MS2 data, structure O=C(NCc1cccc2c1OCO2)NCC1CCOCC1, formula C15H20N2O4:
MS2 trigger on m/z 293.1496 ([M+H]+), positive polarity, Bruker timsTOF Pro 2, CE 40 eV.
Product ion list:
[
69.0717: 25 = C5H9+;
77.0397: 102 = C6H5+;
79.0551: 86 = C6H7+;
81.0713: 86 = C6H9+;
99.0815: 774 = C6H11O+;
105.0346: 53 = C7H5O+;
116.1077: 40 = C6H14NO+;
135.0448: 999 = C8H7O2+
]
CCS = 165.9
